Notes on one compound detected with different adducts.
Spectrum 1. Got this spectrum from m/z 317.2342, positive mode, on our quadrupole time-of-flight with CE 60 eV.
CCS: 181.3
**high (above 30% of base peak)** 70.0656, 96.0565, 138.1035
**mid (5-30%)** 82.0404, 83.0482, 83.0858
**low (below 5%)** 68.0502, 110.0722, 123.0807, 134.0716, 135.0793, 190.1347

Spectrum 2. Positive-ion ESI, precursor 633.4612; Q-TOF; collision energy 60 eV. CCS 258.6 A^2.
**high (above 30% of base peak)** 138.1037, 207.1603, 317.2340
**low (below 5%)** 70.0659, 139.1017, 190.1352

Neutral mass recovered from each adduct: 316.2269 from 317.2342 as [M+H]+, 316.2270 from 633.4612 as [2M+H]+.
Formula	C18H28N4O
Fragments	from the [M+H]+ precursor, 138.1035 C7H12N3+; 96.0565 C4H6N3+; 83.0858 C6H11+; 83.0482 C5H7O+; 70.0656 C4H8N+
Smiles	O=C(C1CCCCC1)N1CCCC1c1nnc2n1CCCCC2
